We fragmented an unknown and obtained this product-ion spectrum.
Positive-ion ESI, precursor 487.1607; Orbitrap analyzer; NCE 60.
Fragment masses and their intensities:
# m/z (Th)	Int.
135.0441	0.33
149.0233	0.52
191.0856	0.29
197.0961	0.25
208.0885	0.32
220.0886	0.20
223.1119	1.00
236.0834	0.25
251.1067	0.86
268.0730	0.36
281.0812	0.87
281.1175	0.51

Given [M+H-H2O]+, one obtains M = 487.1607 + 17.0033 = 504.1640 Da.
Mass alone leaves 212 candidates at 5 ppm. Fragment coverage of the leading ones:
C26H32O6S2 -0.1 ppm, 100%
C16H22F2N10O7 -0.2 ppm, 100%
C25H28O11 +1.6 ppm, 100%
Coverage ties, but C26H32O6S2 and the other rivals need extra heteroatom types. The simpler C25H28O11 is right (+1.6 ppm; RDBE 12).
Candidate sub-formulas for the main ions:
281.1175 C18H17O3+, loss of C7H10O7
281.0812 C17H13O4+, loss of C8H14O6
268.0730 C16H12O4+, loss of C9H15O6
251.1067 C17H15O2+, loss of C8H12O8
236.0834 C16H12O2+, loss of C9H15O8
223.1119 C16H15O+, loss of C9H12O9
220.0886 C16H12O+, loss of C9H15O9
208.0885 C15H12O+, loss of C10H15O9
Q: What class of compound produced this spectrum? Phenylpropanoids and polyketides > 2-arylbenzofuran flavonoids
Output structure COc1cc(C(O)CCOC2OC(CO)C(O)C(O)C2O)cc2cc(-c3ccc4c(c3)OCO4)oc12, formula C25H28O11.
